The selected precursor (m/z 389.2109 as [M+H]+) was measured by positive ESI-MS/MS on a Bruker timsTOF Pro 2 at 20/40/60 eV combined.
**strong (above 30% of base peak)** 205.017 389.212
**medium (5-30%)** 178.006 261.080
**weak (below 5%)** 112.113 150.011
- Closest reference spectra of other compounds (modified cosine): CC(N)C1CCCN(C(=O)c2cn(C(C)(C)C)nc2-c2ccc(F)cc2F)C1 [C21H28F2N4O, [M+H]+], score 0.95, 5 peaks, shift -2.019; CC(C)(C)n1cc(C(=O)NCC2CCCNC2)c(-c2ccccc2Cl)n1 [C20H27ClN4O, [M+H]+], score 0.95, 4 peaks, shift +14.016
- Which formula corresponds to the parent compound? C21H29ClN4O
- Deduced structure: CC(C)(C)n1cc(C(=O)NCCC2CCCNC2)c(-c2ccccc2Cl)n1
